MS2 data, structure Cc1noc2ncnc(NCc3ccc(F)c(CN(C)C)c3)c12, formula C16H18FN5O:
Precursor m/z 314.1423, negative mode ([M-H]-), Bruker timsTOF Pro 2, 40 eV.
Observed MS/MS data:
147.031;0.11 C6H3N4O-
148.039;1.00 C6H4N4O-
152.090;0.12 C9H11FN-
161.048;0.56 C7H5N4O-
255.067;0.64
269.085;0.57 C14H10FN4O-
270.093;0.64 C14H11FN4O-
